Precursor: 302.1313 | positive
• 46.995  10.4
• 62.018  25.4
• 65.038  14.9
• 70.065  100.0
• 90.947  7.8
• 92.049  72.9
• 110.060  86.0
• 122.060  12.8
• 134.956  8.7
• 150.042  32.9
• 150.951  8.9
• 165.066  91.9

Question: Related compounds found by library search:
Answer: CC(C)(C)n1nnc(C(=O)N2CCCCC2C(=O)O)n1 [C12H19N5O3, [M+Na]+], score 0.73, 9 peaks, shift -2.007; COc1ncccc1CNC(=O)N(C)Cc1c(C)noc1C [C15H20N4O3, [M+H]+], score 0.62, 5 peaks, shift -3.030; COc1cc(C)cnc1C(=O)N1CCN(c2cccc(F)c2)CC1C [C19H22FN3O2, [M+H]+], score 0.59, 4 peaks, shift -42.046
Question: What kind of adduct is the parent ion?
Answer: [M+H]+
Question: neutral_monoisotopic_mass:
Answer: 301.1238
Question: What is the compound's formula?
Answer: C13H17F2N3O3
Question: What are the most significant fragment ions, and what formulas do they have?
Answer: 165.066 C8H9N2O2+, 110.060 C6H8NO+, 70.065 C4H8N+
Question: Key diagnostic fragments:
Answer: 70.065 = pyrrolinium (proline/pyrrolidine immonium)
Question: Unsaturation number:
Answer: 6
Question: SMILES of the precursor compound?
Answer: COc1ccc(C)nc1NC(=O)N1CCC(OC(F)F)C1
Question: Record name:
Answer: (3R)-3-(difluoromethoxy)-N-(3-methoxy-6-methylpyridin-2-yl)pyrrolidine-1-carboxamide
Question: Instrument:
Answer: Orbitrap ID-X
Question: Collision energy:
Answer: 60% (normalized)
